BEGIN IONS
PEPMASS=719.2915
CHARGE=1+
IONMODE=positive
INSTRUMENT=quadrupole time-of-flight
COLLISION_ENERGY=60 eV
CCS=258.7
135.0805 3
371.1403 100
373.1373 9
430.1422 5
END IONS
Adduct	[2M+Na]+
Formula	C18H24N2O3S
Fragments	371.1403 C18H24N2NaO3S+, 135.0805 C9H11O+
Smiles	COc1ccccc1C(C)NC(=O)C1CSCN1C(=O)C1CCC1
